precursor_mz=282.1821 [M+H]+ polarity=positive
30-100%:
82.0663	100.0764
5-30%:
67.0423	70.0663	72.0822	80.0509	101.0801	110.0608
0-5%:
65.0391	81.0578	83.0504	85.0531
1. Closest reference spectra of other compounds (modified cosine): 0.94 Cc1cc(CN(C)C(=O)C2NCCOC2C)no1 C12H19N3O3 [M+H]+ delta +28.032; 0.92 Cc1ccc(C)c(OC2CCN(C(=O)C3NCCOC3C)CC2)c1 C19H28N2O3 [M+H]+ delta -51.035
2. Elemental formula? C14H23N3O3
3. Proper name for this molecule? (2R,3S)-N-[(3,5-diethyl-1,2-oxazol-4-yl)methyl]-2-methylmorpholine-3-carboxamide
4. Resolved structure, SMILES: CCc1noc(CC)c1CNC(=O)C1NCCOC1C
5. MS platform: Bruker timsTOF Pro 2
6. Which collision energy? 60 eV
7. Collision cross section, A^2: 173.9
